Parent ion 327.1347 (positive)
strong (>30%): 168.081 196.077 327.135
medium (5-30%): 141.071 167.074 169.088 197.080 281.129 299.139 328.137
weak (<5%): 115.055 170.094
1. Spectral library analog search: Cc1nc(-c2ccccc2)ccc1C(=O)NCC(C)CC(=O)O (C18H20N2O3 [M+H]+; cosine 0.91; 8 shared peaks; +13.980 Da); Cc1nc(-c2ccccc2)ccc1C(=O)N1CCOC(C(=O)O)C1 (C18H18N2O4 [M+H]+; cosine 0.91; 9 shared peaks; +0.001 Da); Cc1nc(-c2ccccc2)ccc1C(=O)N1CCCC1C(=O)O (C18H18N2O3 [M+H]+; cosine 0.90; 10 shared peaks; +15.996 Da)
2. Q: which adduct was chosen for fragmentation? [M+H]+
3. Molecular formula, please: C18H18N2O4
4. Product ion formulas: 299.139 C17H19N2O3+, 281.129 C17H17N2O2+, 196.077 C13H10NO+, 168.081 C12H10N+, 167.074 C12H9N+
5. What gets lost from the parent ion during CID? CO (carbon monoxide) to 299.139; CH2O2 (formic acid (or H2O + CO)) to 281.129
6. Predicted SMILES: Cc1nc(-c2ccccc2)ccc1C(=O)NC1CCOC1C(=O)O
7. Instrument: Bruker timsTOF Pro 2
8. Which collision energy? stepped 20/40/60 eV
9. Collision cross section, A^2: 181.3
